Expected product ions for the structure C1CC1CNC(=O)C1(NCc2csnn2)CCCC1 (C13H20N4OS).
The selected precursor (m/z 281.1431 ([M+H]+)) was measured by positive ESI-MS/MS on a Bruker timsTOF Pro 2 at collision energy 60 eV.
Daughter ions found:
{"ms2": [[70.996, 58], [77.039, 13, "C6H5+"], [84.081, 100, "C5H10N+"], [91.055, 9], [93.058, 33, "C6H7N+"], [95.050, 11, "C6H7O+"], [120.081, 76, "C8H10N+"], [126.038, 10]]}
Collision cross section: 169.2
